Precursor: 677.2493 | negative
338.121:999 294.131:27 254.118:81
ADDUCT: [2M-H]-
NEUTRAL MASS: 339.1282
FORMULA: C17H19F2NO4
FRAGMENTS: 338.121 C17H18F2NO4-; 254.118 C16H16NO2-
SMILES: COc1cc(C(=O)O)ccc1CCNC(=O)C1CC2(C1)CC2(F)F
INSTRUMENT: Bruker timsTOF Pro 2
COLLISION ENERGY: 40 eV
CCS: 265.7
